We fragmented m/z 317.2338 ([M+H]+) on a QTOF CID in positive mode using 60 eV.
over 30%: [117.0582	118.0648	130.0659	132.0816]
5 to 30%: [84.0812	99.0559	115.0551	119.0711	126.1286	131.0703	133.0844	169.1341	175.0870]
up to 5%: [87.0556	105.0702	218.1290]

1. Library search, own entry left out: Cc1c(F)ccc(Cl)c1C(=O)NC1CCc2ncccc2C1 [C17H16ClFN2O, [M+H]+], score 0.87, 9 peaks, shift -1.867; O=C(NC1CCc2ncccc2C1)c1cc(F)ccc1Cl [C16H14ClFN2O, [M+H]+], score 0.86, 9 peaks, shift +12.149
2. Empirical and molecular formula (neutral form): C18H28N4O
3. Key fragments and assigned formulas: 132.0816 C9H10N+; 130.0659 C9H8N+; 117.0582 C8H7N+
4. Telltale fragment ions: 84.0812 = tetrahydropyridinium (piperidine type)
5. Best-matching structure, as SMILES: CC1CCN(CCNC(=O)N2CCCC2c2cccnc2)CC1
